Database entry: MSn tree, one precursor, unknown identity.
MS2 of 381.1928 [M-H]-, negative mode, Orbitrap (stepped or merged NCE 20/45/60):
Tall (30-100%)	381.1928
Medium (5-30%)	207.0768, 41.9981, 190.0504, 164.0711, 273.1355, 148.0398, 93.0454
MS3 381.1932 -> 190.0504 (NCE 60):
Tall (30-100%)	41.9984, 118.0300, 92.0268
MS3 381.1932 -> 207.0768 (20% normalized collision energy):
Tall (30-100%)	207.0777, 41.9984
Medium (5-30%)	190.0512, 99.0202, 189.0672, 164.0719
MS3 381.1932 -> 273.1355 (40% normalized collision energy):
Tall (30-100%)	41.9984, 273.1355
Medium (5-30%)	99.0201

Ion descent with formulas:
C21H25N4O3- -(C11H17N3)-> C10H8NO3-
C21H25N4O3- -(C11H14N2)-> C10H11N2O3-
C21H25N4O3- -(C7H8O)-> C14H17N4O2-
Question: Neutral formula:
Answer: C21H26N4O3
Question: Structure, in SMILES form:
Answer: COc1cccc(C(=O)NCC(=O)NCC2CCN(c3ccncc3)CC2)c1
